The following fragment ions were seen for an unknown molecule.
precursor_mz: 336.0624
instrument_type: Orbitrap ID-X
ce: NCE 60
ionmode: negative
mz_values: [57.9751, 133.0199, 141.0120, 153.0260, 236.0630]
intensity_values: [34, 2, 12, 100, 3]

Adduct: [M-H]-
Precursor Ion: C15H12F2N3O2S-
Formula: C15H13F2N3O2S
Rdbe: 10
Smiles: Cc1cc(=O)n2c(n1)SCC2CC(=O)Nc1ccc(F)c(F)c1
